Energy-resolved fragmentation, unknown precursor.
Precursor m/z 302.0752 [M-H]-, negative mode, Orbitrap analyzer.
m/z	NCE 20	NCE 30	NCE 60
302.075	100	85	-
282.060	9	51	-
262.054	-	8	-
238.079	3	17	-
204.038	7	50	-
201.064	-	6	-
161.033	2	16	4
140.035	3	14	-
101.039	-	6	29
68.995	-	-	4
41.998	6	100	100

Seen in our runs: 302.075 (C12H11F3N3O3-) tops the low-energy scan, 41.998 (CNO-) tops the high-energy scan.
FORMULA	C12H12F3N3O3
SMILES	Cc1cc(C(F)(F)F)nc(C(=O)NCC2(C(=O)O)CC2)n1
